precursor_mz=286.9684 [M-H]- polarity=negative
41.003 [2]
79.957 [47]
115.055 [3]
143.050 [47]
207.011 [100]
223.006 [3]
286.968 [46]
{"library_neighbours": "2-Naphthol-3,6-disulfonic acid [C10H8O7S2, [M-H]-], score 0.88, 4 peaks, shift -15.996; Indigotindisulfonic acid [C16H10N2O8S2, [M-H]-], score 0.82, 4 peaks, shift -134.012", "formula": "C10H8O6S2", "fragments": "207.011 C10H7O3S-, 79.957 O3S-", "neutral_losses": "O3S (sulfur trioxide) to 207.011", "diagnostic_ions": "79.957 = SO3 radical anion", "class": "Naphthalenes / Naphthalene sulfonic acids and derivatives", "smiles": "O=S(=O)(O)c1cccc2c(S(=O)(=O)O)cccc12", "name": "1,5-NAPHTHALENEDISULFONIC ACID", "instrument": "Orbitrap ID-X, MSn scans merged into one pseudo-MS2", "collision_energy": "merged NCE 20/40/45/60"}
